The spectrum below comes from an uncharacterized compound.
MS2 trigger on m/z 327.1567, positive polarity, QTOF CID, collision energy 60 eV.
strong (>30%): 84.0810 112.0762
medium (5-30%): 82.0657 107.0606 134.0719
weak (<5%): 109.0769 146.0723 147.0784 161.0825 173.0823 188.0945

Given [M+H]+, one obtains M = 327.1567 - 1.0073 = 326.1494 Da.
formula_candidates=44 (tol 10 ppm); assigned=C16H18N6O2; error=+0.9 ppm; rdbe=11
Here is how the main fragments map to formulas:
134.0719 C7H8N3+, loss of C9H11N3O2
112.0762 C6H10NO+, loss of C10H9N5O
107.0606 C6H7N2+, loss of C10H12N4O2
84.0810 C5H10N+, loss of C11H9N5O2; tetrahydropyridinium (piperidine type)
82.0657 C5H8N+, loss of C11H11N5O2
Interpreted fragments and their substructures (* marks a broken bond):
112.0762 *C1CCCC(=O)N1C
Correct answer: Cc1cc(C)n2ncc(-c3noc(C4CCCC(=O)N4C)n3)c2n1 with formula C16H18N6O2
